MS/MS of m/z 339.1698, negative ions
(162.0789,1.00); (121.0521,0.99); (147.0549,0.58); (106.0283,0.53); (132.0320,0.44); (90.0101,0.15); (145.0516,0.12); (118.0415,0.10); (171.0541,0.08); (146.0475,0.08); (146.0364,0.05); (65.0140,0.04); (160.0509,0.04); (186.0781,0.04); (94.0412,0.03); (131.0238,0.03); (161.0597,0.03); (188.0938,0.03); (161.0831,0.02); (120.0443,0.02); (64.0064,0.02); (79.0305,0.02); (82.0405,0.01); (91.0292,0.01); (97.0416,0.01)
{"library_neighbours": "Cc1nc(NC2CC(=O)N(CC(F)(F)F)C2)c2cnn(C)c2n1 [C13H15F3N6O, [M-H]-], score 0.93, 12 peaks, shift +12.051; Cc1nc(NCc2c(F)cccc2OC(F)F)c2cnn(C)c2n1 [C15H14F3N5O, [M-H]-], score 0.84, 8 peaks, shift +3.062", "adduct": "[M-H]-", "neutral_mass": "340.1760", "formula": "C16H20N8O", "precursor_ion": "C16H19N8O-", "smiles": "Cc1nc(NC2CC(=O)N(C)C2c2ccnn2C)c2cnn(C)c2n1", "instrument": "Bruker timsTOF Pro 2", "collision_energy": "60 eV"}
